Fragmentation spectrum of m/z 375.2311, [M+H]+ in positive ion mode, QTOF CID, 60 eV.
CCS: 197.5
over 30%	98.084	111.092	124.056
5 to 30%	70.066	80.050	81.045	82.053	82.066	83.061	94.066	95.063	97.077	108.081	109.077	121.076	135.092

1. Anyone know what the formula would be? C19H27FN6O
2. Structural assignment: CC(C)(C)n1cc(CN2CCN(CC(=O)Nc3ccccc3F)CC2)nn1
